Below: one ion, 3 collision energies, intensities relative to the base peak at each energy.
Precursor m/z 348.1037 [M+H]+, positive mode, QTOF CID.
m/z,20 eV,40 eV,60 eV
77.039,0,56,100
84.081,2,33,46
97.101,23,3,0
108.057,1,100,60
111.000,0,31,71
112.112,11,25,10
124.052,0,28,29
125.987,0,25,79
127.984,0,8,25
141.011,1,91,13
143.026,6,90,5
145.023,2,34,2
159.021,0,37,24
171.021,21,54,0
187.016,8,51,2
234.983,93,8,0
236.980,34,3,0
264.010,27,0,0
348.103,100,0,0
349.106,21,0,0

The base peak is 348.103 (C15H23ClNO4S+) when the collision energy is low and 77.039 (C6H5+) when it is high.
Fragment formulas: 264.010 C9H11ClNO4S+, 234.983 C8H8ClO4S+, 171.021 C8H8ClO2+, 159.021 C7H8ClO2+, 143.026 C7H8ClO+, 141.011 C7H6ClO+, 112.112 C7H14N+, 111.000 C6H4Cl+
Candidate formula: C15H22ClNO4S
Any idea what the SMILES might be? CCC1CCCCN1S(=O)(=O)c1cc(OC)c(Cl)cc1OC
Best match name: 1-(4-chloro-2,5-dimethoxybenzenesulfonyl)-2-ethylpiperidine
